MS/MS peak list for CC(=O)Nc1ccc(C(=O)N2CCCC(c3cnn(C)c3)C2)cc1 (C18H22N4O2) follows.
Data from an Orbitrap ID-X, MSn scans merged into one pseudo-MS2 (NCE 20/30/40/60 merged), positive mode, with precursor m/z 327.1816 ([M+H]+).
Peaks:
big peaks (30-100%): 65.0385 [C5H5+] 92.0494 [C6H6N+] 120.0443 [C7H6NO+] 162.0550 [C9H8NO2+] 327.1813 [C18H23N4O2+] | mid-size peaks (5-30%): 43.0179 [C2H3O+] 110.0600 [C6H8NO+] 121.0283 | small peaks (0-5%): 95.0601 [C5H7N2+]
